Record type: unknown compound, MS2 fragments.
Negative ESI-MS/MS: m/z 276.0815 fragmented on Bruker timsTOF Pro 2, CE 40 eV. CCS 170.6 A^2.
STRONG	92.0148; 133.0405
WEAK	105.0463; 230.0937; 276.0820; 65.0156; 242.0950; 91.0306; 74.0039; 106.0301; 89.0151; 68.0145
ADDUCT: [M-H]-
NEUTRAL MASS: 277.0885
PRECURSOR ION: C13H14N3O2S-
FRAGMENTS: 230.0937 C12H12N3O2-; 133.0405 C7H5N2O-; 105.0463 C6H5N2-
FORMULA: C13H15N3O2S
RDBE: 8
GROUPS: amide, thioether, furan, pyrazole
SMILES: O=C(NC1CCSCC1)c1cc(-c2ccco2)[nH]n1
